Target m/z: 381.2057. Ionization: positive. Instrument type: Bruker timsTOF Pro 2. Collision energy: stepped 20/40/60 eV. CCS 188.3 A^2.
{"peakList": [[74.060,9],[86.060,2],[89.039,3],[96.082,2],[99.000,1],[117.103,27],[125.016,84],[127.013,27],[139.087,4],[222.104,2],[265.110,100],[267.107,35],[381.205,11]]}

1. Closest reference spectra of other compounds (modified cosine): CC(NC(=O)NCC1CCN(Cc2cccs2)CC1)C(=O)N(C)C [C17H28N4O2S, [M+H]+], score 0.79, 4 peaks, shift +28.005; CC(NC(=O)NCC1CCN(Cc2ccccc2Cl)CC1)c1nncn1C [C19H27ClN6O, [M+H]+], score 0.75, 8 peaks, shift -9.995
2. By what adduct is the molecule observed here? [M+H]+
3. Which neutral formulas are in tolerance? C19H29ClN4O2 (+1.4 ppm), C18H33ClO6 (+4.9 ppm), C12H25F5N6O2 (+6.6 ppm), C22H25FN4O (-7.4 ppm), C19H34ClFO2S (+8.5 ppm); 64 CHNOPSFCl formulas within 10 ppm
4. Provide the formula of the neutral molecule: C19H29ClN4O2
5. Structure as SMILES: CNC(=O)CCN(C)C(=O)NCC1CCN(Cc2ccccc2Cl)CC1
